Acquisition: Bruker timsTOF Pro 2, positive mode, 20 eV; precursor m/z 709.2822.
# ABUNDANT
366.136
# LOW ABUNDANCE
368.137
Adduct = [2M+Na]+
Formula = C17H21N5OS
Precursor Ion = C34H42N10NaO2S2+
Rdbe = 10
